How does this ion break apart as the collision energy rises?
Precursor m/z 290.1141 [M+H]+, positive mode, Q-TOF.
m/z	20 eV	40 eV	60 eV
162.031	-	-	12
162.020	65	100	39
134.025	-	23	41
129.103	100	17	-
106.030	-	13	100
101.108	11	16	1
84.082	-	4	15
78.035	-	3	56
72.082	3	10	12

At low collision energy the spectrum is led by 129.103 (C6H13N2O+); at high energy, 106.030 (C6H4NO+) takes over.
Fragments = 162.020 C8H4NO3+; 134.025 C7H4NO2+; 129.103 C6H13N2O+; 106.030 C6H4NO+; 101.108 C5H13N2+; 84.082 C5H10N+; 78.035 C5H4N+; 72.082 C4H10N+
Formula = C14H15N3O4
Smiles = CCN(C(=O)c1ccc2oc(=O)[nH]c2c1)C1CCNC1=O
